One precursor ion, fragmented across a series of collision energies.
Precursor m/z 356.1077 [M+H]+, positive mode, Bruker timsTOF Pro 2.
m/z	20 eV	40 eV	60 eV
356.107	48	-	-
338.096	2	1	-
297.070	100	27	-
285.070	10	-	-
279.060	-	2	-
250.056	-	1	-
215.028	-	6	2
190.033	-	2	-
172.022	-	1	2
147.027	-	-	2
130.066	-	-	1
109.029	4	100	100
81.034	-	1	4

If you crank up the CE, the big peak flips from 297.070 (C16H13N2O2S+) to 109.029 (C6H5O2+).
Which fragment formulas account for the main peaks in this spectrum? 297.070 C16H13N2O2S+, 109.029 C6H5O2+. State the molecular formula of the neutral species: C18H17N3O3S. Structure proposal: c1cc(-c2csc(NC(=O)c3occc3C)n2)ccc1CNC(C)=O.
